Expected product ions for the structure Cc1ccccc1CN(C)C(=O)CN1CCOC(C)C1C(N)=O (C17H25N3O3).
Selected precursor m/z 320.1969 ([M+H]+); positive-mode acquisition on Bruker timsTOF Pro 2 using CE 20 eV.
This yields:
LARGE | 275.176
MEDIUM | 112.076,157.098,320.198
SMALL | 100.077,105.071
